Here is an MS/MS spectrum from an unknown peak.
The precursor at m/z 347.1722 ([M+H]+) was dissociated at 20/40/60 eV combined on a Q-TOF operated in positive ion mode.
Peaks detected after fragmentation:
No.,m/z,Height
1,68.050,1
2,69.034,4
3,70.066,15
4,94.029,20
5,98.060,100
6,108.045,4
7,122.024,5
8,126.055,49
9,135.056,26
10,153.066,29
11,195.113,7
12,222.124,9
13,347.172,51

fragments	153.066 C7H9N2O2+, 126.055 C6H8NO2+, 98.060 C5H8NO+
formula	C17H22N4O4
rdbe	9
groups	amide, lactam, pyridine, pyrrolidine
smiles	CNC(=O)c1cc(OC2CCN(C(=O)CN3CCCC3=O)C2)ccn1
